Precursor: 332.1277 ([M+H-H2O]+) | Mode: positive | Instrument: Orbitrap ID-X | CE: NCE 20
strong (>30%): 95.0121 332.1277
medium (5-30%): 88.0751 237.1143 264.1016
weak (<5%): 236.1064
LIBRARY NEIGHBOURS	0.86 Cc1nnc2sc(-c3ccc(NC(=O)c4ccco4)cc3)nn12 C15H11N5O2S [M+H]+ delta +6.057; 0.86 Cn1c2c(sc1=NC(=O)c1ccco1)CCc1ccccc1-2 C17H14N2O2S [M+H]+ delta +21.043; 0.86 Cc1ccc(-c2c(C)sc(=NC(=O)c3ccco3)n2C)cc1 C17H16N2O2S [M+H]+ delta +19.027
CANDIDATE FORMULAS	C21H19NO4 (-1.2 ppm), C15H20N5O3P (+1.8 ppm), C11H21Cl2N9 (+3.7 ppm); 35 CHNOPSFCl formulas within 5 ppm
FORMULA	C21H19NO4
PRECURSOR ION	C21H18NO3+
SMILES	O=C(c1ccc(C)cc1)C(C)Oc1cccc(NC(=O)c2ccco2)c1
